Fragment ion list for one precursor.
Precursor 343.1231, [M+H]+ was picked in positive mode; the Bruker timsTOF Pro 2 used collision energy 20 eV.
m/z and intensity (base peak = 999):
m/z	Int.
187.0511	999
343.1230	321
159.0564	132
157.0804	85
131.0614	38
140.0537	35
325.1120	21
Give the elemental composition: C17H18N4O2S. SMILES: CC(C)c1csc(CNC(=O)Cn2c(=O)cnc3ccccc32)n1. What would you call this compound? 2-(2-oxo-1,2-dihydroquinoxalin-1-yl)-N-{[4-(propan-2-yl)-1,3-thiazol-2-yl]methyl}acetamide.
